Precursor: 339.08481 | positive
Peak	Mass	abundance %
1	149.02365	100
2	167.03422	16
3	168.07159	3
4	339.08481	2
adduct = [M+H]+
formula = C17H13F3O4
smiles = CC(OC(=O)c1ccccc1C(=O)O)c1ccccc1C(F)(F)F
instrument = Orbitrap ID-X
collision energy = 20% (normalized)
